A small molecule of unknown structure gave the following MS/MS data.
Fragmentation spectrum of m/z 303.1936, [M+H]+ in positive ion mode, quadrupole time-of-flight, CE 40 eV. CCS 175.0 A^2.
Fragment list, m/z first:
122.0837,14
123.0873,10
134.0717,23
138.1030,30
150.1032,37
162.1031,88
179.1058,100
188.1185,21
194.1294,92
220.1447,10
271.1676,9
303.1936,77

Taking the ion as [M+H]+, the neutral mass is 303.1936 - 1.0073 = 302.1863 Da.
We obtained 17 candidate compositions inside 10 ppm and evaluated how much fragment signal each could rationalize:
C12H23FN6O2 -1.1 ppm, 67%
C15H22N6O +2.7 ppm, 98%
C13H27N4O2P -2.8 ppm, 67%
C19H26O3 -6.2 ppm, 80%
C12H26N6OS -8.5 ppm, 63%
Result: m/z 122.0837 explained (C7H10N2+, C15H22N6O); not explained (C19H26O3).
We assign C15H22N6O, which fits the MS/MS peaks best (+2.7 ppm; RDBE = 8).
The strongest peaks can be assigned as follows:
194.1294 C10H16N3O+, loss of C5H7N3
162.1031 C9H12N3+, loss of C6H11N3O
150.1032 C8H12N3+, loss of C7H11N3O
138.1030 C7H12N3+, loss of C8H11N3O
134.0717 C7H8N3+, loss of C8H15N3O
Fragmentation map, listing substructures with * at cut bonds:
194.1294 *C(CN(*)c1cc(CC)nc(C)n1)OC
150.1032 *CN(*)c1cc(CC)nc(C)n1
138.1030 *N(*)c1cc(CC)nc(C)n1
134.0717 *N(*)c1cc(CC)nc(C)n1
Output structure c1(N2CC(OC)CC2c2nc(C)n[nH]2)cc(CC)nc(C)n1, formula C15H22N6O.
Stereochemistry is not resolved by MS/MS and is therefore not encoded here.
